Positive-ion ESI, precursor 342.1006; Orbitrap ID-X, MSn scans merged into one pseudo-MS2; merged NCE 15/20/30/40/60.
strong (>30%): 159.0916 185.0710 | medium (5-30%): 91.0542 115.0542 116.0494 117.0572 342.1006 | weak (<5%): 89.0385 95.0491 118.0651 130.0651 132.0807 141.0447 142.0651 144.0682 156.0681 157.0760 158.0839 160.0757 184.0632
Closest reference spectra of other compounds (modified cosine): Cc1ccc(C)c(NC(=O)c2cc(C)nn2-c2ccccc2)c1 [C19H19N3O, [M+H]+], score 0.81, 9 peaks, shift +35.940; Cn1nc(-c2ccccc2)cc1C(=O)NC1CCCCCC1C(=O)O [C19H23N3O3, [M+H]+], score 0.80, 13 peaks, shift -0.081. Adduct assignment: [M+H]+. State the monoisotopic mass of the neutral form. 341.0931. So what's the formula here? C18H16ClN3O2. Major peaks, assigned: 185.0710 C11H9N2O+, 159.0916 C10H11N2+, 158.0839 C10H10N2+, 142.0651 C10H8N+, 91.0542 C7H7+. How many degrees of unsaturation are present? 12. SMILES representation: COc1ccc(Cl)cc1NC(=O)Nc1cc(C)nc2ccccc12.
